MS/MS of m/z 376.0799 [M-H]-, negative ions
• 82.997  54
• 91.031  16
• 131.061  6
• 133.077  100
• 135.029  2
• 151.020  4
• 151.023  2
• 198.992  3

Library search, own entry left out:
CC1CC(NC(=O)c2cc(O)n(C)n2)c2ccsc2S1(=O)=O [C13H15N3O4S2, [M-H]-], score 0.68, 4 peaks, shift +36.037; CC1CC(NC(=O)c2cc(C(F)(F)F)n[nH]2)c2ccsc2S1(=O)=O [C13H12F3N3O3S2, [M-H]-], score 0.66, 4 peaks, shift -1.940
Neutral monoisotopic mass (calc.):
377.0868
Which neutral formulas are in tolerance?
C17H19N3O3S2 (+1.0 ppm), C10H25ClN5O2PS2 (-1.1 ppm), C16H18ClF2NO5 (+8.0 ppm), C28H11NO (+8.3 ppm); 135 CHNOPSFCl formulas within 10 ppm
Elemental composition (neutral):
C17H19N3O3S2
Report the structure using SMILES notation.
CC1CC(NC(=O)Nc2cccc(C3CC3)n2)c2ccsc2S1(=O)=O
MS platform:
Bruker timsTOF Pro 2
Collision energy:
60 eV
Collision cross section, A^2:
193.1
